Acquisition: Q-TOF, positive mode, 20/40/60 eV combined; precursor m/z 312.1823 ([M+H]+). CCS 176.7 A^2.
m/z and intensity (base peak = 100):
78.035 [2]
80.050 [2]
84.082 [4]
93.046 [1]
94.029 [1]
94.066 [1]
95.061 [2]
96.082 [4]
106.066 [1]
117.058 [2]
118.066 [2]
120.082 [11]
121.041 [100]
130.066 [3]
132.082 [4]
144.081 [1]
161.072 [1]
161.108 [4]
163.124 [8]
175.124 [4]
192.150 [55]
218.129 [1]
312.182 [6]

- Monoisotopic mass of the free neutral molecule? 311.1746
- Looking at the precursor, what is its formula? C17H22N5O+
- What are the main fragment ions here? 192.150 C11H18N3+, 175.124 C11H15N2+, 163.124 C10H15N2+, 161.108 C10H13N2+, 132.082 C9H10N+, 121.041 C6H5N2O+, 120.082 C8H10N+, 84.082 C5H10N+
- m/z 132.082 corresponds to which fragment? C9H10N+
- To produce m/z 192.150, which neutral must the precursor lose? C6H4N2O
- what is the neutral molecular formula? C17H21N5O
- Rings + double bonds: 10
- Which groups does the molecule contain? tertiary amine; urea; pyridine; pyrrolidine
- Assigned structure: CN1CCC(CNC(=O)Nc2cccnc2)C1c1cccnc1
